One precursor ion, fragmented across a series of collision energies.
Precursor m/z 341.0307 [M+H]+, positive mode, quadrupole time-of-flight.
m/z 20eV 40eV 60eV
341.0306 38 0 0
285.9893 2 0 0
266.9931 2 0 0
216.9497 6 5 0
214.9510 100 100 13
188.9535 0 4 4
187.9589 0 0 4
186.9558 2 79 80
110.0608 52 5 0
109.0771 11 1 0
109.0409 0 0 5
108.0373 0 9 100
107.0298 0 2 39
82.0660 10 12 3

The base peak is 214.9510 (C8H5BrFO+) when the collision energy is low and 108.0373 (C7H5F+) when it is high.
1. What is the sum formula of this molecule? C14H14BrFN2O2
2. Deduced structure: CCc1nc(CNC(=O)c2cc(F)cc(Br)c2C)co1
3. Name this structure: 3-bromo-N-[(2-ethyl-1,3-oxazol-4-yl)methyl]-5-fluoro-2-methylbenzamide
